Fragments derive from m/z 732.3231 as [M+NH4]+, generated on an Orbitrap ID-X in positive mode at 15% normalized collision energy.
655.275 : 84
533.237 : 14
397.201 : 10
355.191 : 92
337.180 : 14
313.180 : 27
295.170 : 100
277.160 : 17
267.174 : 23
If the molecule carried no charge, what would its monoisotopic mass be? 714.2888. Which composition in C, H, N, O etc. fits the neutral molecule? C37H46O14. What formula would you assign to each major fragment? 655.275 C35H43O12+; 533.237 C28H37O10+; 397.201 C24H29O5+. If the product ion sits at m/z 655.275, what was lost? C2H7NO2. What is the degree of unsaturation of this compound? 15. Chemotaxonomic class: Hexacarboxylic acids and derivatives. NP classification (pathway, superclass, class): Terpenoids; Diterpenoids; Segetane diterpenoids. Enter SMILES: CC(=O)OCC(=O)OC1C2C(OC(=O)c3ccccc3)C(C)CC2(O)C(OC(C)=O)C2(C)C3CC(C)(C)C(=O)C3CC1(OC(C)=O)C2OC(C)=O. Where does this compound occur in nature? Euphorbia paralias, Euphorbia segetalis.
